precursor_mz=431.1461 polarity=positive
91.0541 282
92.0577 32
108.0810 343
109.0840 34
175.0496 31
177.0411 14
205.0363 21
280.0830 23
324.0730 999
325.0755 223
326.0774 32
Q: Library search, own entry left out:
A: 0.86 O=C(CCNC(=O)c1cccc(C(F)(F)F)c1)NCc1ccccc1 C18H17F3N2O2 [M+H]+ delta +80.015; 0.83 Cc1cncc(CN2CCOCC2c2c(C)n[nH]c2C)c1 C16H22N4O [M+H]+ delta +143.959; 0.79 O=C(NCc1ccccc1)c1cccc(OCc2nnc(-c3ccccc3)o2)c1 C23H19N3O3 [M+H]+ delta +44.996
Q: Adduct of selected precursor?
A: [M+H]+
Q: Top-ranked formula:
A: C22H18N6O4
Q: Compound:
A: N-benzyl-2-{2-[5-oxo-3-(pyrimidin-2-yl)-4,5-dihydro-1,2,4-oxadiazol-4-yl]acetamido}benzamide
Q: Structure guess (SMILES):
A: c1ccccc1CNC(=O)c1ccccc1NC(=O)Cn1c(-c2ncccn2)noc1=O
Q: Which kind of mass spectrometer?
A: Bruker timsTOF Pro 2
Q: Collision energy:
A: 20 eV
Q: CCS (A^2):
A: 202.6
